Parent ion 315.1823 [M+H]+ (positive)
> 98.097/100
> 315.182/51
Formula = C17H22N4O2
Precursor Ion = C17H23N4O2+
Smiles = Cc1cc(C(=O)Nc2ccccc2NC2CCN(C)CC2)on1
Instrument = Bruker timsTOF Pro 2
Collision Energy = 20 eV
Ccs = 174.5
